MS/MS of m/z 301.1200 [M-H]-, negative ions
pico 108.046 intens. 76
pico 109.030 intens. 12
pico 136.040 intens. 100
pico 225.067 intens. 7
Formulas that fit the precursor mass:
C9H15F5N6 (-1.9 ppm), C16H18N2O4 (+2.1 ppm), C12H25F2O2PS (-2.7 ppm); 41 CHNOPSFCl formulas within 10 ppm
From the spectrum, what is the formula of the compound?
C16H18N2O4
Main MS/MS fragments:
225.067 C13H9N2O2-; 136.040 C7H6NO2-; 108.046 C6H6NO-
Which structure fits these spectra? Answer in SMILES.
O(C)c1cc(NC(=O)c2ccc(C)[nH]c2=O)c(C)cc1OC
Instrument:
Bruker timsTOF Pro 2
Which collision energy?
60 eV
Collision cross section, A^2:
174.7
